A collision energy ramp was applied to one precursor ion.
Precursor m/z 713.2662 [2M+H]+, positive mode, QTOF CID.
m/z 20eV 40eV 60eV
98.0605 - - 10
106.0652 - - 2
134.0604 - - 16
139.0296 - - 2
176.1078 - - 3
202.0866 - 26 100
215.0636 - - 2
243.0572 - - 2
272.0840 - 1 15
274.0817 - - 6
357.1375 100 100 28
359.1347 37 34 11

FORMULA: C20H21ClN2O2
SMILES: C(CNC(=O)c1ccc(CN2CCCC2=O)cc1)c1cccc(Cl)c1
